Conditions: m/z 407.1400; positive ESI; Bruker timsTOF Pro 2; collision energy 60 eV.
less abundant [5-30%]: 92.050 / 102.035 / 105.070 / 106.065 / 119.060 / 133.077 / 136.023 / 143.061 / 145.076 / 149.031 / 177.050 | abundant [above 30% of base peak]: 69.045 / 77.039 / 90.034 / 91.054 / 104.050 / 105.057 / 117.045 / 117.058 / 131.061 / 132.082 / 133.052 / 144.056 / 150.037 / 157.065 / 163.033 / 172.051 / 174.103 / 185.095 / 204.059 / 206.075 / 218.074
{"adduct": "[M+H]+", "formula": "C19H18N8OS", "fragments": "174.103 C10H12N3+; 150.037 C8H8NS+; 105.057 C7H7N+; 104.050 C7H6N+; 91.054 C7H7+", "smiles": "Cc1ccc(-n2c(C)nnc2SCC(=O)Nc2ccc(-n3cnnn3)cc2)cc1"}
